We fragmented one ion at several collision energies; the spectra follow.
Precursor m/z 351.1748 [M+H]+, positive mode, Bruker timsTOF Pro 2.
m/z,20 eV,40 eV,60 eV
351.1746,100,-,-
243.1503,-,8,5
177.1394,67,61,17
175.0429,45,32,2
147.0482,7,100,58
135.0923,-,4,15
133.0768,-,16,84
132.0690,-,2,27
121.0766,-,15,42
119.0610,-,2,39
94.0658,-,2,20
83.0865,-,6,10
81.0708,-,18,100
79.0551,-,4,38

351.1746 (C18H27N2O3S+) rules the low-energy spectrum, and 81.0708 (C6H9+) rules the high-energy one.
Fragments	177.1394 C11H17N2+; 175.0429 C7H11O3S+; 147.0482 C6H11O2S+; 135.0923 C8H11N2+; 133.0768 C8H9N2+; 132.0690 C8H8N2+; 121.0766 C7H9N2+; 119.0610 C7H7N2+
Formula	C18H26N2O3S
Smiles	C1C(C(C)C)Nc2ccccc2N1C(=O)CC1CCCS(=O)(=O)C1
